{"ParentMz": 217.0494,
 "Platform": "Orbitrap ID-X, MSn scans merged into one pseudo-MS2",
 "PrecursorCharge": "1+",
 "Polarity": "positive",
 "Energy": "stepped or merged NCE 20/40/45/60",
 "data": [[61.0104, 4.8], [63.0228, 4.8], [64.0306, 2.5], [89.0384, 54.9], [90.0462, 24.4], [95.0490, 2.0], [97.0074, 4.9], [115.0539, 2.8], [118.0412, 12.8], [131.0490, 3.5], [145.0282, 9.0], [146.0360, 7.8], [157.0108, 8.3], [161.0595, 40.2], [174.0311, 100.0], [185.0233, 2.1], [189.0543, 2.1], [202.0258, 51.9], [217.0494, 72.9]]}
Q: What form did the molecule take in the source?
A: [M+H]+
Q: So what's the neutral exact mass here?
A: 216.0423
Q: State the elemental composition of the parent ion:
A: C12H9O4+
Q: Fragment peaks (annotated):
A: 202.0258 C11H6O4+, 174.0311 C10H6O3+
Q: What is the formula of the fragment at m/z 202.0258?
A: C11H6O4+
Q: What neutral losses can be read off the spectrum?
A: CH3 (a methyl radical) to 202.0258
Q: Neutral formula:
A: C12H8O4
Q: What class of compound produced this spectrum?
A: Furanocoumarins
Q: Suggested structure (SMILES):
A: c12oc(=O)ccc1cc1ccoc1c2OC
Q: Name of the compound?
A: methoxsalen
